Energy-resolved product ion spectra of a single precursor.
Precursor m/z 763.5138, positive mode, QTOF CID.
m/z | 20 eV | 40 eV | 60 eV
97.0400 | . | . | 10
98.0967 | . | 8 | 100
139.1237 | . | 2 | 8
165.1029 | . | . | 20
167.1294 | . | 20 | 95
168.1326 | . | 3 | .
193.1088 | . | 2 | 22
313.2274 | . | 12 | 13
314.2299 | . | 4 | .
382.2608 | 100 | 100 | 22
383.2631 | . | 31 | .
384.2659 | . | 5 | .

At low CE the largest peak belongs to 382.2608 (C22H32N5O+); by high CE, 98.0967 (C6H12N+) is largest.
1. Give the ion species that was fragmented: [2M+H]+
2. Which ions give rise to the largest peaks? 382.2608 C22H32N5O+; 313.2274 C20H29N2O+; 193.1088 C9H13N4O+; 167.1294 C8H15N4+; 165.1029 C9H13N2O+; 98.0967 C6H12N+
3. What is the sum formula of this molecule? C22H31N5O
4. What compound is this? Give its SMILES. O=C(NCC1(Cc2ccccc2)CCCC1)N1CCC(Cn2ccnn2)CC1
